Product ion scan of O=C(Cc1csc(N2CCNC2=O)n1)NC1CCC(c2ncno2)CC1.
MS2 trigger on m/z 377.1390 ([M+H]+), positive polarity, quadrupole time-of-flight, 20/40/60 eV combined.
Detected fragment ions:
- above 30% of base peak: 182.039 [C7H8N3OS+]	377.140 [C16H21N6O3S+]
- 5-30%: 81.070 [C6H9+]	138.067 [C6H8N3O+]	151.087 [C8H11N2O+]	154.044 [C6H8N3S+]	209.050 [C8H9N4OS+]	210.036
Collision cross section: 198.5
